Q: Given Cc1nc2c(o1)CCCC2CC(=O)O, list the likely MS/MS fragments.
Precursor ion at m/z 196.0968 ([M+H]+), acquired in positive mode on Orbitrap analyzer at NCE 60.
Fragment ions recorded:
m/z | Intensität
67.054 | 100
136.075 | 63
95.049 | 34
65.038 | 18
108.080 | 8
41.038 | 6
55.018 | 3
42.034 | 2
81.069 | 2
